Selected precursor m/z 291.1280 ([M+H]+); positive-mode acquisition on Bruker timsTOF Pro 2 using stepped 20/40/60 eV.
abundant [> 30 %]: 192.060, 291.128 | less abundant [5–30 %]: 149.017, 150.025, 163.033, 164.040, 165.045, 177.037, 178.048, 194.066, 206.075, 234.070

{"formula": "C14H18N4OS", "smiles": "CCc1cc2c(N(C)CC(=O)NC3CC3)ncnc2s1"}
